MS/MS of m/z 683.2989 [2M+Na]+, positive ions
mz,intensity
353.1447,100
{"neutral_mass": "330.1544", "formula": "C19H20F2N2O", "instrument": "Bruker timsTOF Pro 2", "collision_energy": "40 eV", "ccs": "270.6"}
